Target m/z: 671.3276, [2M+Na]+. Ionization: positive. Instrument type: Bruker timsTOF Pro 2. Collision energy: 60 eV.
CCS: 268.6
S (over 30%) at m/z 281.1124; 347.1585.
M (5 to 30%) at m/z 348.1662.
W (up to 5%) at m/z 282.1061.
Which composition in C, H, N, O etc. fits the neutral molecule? C17H20N6O
Fragment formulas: 347.1585 C17H20N6NaO+, 281.1124 C12H14N6NaO+
Putative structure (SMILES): Cc1c(C(=O)N2CC3C4C=CC(C4)C3C2)nnn1-c1cnn(C)c1
